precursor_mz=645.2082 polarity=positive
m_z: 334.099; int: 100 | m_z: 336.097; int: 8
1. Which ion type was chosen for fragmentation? [2M+Na]+
2. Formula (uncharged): C17H17N3OS
3. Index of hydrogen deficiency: 11
4. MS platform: Bruker timsTOF Pro 2
5. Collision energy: 20/40/60 eV combined
6. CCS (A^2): 253.2
